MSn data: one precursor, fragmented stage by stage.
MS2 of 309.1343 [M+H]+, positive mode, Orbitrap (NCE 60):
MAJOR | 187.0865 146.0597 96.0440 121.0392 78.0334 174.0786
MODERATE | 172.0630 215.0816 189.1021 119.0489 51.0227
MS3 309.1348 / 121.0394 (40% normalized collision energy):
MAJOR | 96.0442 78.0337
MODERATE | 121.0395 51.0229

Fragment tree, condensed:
C17H17N4O2+, minus C11H12N2O gives C6H5N2O+
1. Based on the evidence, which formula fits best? C17H16N4O2
2. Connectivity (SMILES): COc1ccc(-c2cc(C(=O)Nc3ccccn3)n(C)n2)cc1
3. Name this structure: EiM08-38451
